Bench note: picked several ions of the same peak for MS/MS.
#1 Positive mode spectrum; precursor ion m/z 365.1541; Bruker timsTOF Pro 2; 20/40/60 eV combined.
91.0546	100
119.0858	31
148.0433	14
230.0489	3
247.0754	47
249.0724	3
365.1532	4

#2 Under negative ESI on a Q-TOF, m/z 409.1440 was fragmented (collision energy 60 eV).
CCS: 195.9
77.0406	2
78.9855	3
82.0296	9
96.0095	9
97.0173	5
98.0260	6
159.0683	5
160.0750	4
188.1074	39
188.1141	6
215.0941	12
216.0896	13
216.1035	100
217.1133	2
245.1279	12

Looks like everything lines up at 364.1468 from 365.1541 as [M+H]+; 364.1458 from 409.1440 as [M+HCOO]- neutral.
Formula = C18H24N2O4S
Fragments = from the [M+H]+ precursor, 230.0489 C9H12NO4S+; 148.0433 C5H10NO2S+; 119.0858 C9H11+; 91.0546 C7H7+
Smiles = CCC(NC(=O)C1CC(=O)N(C2CCS(=O)(=O)C2)C1)c1ccccc1
